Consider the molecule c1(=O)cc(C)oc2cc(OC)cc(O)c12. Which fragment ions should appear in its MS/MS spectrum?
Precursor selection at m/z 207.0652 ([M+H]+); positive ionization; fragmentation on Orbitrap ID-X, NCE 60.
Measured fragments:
207.0655 119
192.0419 139
164.0468 999
163.0391 58
146.0362 62
136.0518 43
135.0441 34
67.0177 33
